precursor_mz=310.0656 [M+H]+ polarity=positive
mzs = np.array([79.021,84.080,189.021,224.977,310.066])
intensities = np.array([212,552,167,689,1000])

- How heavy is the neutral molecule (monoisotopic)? 309.0590
- Proposed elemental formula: C15H16ClNO2S
- Note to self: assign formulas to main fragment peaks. 224.977 C10H6ClO2S+, 84.080 C5H10N+
- Name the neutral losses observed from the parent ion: C5H11N (piperidine) to 224.977
- Which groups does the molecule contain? sulfonamide; benzene ring; piperidine; aryl chloride
- Connectivity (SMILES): O=S(=O)(c1ccc(Cl)c2ccccc12)N1CCCCC1
- Instrument: Orbitrap ID-X
- Collision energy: NCE 20
